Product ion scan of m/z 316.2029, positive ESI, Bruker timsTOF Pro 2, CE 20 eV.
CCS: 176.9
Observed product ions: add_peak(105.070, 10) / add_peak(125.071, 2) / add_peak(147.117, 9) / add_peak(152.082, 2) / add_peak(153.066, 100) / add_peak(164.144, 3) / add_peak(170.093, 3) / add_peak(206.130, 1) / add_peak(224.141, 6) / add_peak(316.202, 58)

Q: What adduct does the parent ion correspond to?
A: [M+H]+
Q: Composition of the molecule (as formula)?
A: C18H25N3O2
Q: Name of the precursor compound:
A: 4-(3-methyl-1,2,4-oxadiazol-5-yl)-N-[2-methyl-2-(2-methylphenyl)propyl]butanamide
Q: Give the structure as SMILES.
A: Cc1noc(CCCC(=O)NCC(C)(C)c2ccccc2C)n1
